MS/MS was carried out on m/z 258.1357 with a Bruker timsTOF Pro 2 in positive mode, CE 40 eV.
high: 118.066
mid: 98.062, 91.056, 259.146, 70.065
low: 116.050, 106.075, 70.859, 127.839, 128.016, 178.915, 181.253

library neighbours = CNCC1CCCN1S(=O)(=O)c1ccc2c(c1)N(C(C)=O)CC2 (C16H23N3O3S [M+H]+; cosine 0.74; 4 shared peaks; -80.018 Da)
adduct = [M+H]+
formula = C13H15N5O
smiles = Cc1ccc(-c2nnn(CC(=O)NC3CC3)n2)cc1
